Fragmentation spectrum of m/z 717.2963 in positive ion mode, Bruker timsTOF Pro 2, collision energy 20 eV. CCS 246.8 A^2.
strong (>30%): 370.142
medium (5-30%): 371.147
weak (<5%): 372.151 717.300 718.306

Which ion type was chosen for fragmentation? [2M+Na]+. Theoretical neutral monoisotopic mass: 347.1533. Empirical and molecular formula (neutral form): C19H22FNO4.
